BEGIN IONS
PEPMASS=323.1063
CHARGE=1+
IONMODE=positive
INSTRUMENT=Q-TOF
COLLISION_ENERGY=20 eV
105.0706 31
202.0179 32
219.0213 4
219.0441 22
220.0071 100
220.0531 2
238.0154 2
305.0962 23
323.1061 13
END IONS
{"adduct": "[M+H]+", "neutral_mass": "322.0987", "candidate_formulas": "C15H18N2O4S (+0.9 ppm), C9H21Cl2FN4O3 (+4.8 ppm), C8H21ClFN4O4P (+5.4 ppm), C12H19ClF4O3 (+9.7 ppm); 69 CHNOPSFCl formulas within 10 ppm", "formula": "C15H18N2O4S", "precursor_ion": "C15H19N2O4S+", "fragments": "305.0962 C15H17N2O3S+, 202.0179 C7H8NO4S+, 105.0706 C8H9+", "rdbe": "8", "name": "2-[(5-methyl-1,2-oxazol-3-yl)methanesulfonyl]-N-(1-phenylethyl)acetamide", "smiles": "Cc1cc(CS(=O)(=O)CC(=O)NC(C)c2ccccc2)no1"}
